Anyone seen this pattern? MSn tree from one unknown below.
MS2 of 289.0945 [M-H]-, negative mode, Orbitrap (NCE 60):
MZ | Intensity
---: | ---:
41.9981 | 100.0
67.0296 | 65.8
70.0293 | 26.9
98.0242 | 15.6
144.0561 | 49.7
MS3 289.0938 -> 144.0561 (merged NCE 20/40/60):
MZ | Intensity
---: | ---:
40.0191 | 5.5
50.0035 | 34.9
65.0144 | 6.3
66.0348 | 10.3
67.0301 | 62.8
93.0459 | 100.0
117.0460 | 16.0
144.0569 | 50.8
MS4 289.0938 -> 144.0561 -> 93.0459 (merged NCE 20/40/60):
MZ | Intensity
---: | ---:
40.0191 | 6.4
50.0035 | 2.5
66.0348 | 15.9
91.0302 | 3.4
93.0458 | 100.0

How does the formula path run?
C13H13N4O4- -(C5H7NO4)-> C8H6N3- -(C3HN)-> C5H5N2-
{"formula": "C13H14N4O4", "smiles": "CC(O)(CNC(=O)c1ccc(-n2ccnc2)nc1)C(=O)O"}
